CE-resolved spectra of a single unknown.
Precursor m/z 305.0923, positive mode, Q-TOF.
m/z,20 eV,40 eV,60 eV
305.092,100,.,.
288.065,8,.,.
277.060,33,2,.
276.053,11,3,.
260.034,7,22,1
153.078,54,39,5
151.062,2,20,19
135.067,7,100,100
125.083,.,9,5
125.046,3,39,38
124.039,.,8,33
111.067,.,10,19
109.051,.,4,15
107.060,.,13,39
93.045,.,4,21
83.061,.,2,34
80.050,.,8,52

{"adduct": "[M+H]+", "formula": "C13H13ClN6O", "smiles": "CCNc1n[nH]c(N)c1-c1nc(-c2cccc(Cl)c2)no1"}
